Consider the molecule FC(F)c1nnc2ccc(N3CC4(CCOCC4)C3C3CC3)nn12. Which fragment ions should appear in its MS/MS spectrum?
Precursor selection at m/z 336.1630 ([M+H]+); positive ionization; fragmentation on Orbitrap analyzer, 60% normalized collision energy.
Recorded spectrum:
{73.0196, 56},{79.0290, 48},{96.0244, 50},{123.0353, 220},{149.0458, 86},{169.0521, 187},{171.0478, 234},{178.0525, 100},{198.0587, 1000}
